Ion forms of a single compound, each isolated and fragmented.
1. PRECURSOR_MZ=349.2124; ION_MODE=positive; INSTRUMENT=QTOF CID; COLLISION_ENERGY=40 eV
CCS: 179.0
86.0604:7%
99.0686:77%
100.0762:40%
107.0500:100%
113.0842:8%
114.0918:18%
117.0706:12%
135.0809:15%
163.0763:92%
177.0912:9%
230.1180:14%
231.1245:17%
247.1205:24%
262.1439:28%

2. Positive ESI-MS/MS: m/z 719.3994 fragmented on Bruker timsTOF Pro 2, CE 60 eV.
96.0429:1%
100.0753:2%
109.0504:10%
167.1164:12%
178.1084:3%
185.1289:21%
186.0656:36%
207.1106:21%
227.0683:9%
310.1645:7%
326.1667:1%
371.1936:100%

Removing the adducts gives 348.2051 from 349.2124 as [M+H]+, 348.2051 from 719.3994 as [2M+Na]+.
FORMULA: C19H28N2O4
FRAGMENTS: from the [2M+Na]+ precursor, 371.1936 C19H28N2NaO4+; 227.0683 C12H12NaO3+; 207.1106 C9H16N2NaO2+; 185.1289 C9H17N2O2+; 167.1164 C7H16N2NaO+
SMILES: CC=Cc1ccc(OCC(=O)N(C)CCN2CCOCC2)c(OC)c1
